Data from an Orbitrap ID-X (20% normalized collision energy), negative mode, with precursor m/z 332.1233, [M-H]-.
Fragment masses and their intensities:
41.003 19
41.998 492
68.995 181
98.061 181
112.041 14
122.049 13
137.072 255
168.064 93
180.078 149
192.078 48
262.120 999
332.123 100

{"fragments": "262.120 C13H16N3O3-; 192.078 C9H10N3O2-; 180.078 C8H10N3O2-; 168.064 C6H9F3NO-; 137.072 C7H9N2O-; 98.061 C5H8NO-; 68.995 CF3-; 41.998 CNO-", "formula": "C14H18F3N3O3", "groups": "alcohol; methoxy; urea; pyridine; piperidine; trifluoromethyl", "smiles": "COc1ncc(C)cc1NC(=O)N1CCC(O)(C(F)(F)F)CC1"}
